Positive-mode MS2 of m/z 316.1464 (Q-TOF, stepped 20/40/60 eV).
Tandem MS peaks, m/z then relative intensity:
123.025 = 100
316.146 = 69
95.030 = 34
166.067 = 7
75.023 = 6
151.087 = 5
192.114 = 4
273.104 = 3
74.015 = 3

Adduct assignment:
[M+H]+
Neutral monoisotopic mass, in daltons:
315.1383
Which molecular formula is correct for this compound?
C17H18FN3O2
Elemental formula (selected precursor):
C17H19FN3O2+
Peak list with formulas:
192.114 C10H14N3O+; 166.067 C9H9FNO+; 151.087 C8H11N2O+; 123.025 C7H4FO+; 95.030 C6H4F+; 75.023 C6H3+
Substructures:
amide, methoxy, benzene ring, pyridine, piperazine, aryl fluoride
Which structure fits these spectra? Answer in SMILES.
COc1ccc(N2CCN(C(=O)c3ccccc3F)CC2)nc1
